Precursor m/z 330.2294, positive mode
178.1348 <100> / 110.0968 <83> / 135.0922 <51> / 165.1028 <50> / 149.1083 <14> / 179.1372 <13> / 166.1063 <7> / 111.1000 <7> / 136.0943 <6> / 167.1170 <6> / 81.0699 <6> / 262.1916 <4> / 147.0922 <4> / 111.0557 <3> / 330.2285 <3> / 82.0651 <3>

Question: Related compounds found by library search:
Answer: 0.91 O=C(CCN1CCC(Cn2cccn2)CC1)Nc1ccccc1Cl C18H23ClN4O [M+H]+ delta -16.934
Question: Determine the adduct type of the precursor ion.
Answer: [M+H]+
Question: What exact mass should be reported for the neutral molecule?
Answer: 329.2216
Question: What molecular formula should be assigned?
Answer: C18H27N5O
Question: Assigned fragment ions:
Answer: 178.1348 C10H16N3+, 135.0922 C8H11N2+, 110.0968 C7H12N+
Question: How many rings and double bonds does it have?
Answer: 8
Question: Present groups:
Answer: tertiary amine; piperidine; imidazole; pyrazole
Question: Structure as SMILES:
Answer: Cn1ccnc1C1OCCC1CN1CCC(Cn2cccn2)CC1
Question: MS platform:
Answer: Bruker timsTOF Pro 2
Question: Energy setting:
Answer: 40 eV
Question: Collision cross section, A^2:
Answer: 177.0
